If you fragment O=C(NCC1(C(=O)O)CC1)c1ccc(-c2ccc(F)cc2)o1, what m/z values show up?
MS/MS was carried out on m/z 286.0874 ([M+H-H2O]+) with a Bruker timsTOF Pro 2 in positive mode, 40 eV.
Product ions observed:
105.057; 2 / 106.065; 4 / 107.073; 5 / 108.081; 3 / 133.046; 93 / 136.077; 4 / 159.092; 6 / 160.089; 6 / 161.095; 3 / 189.035; 100
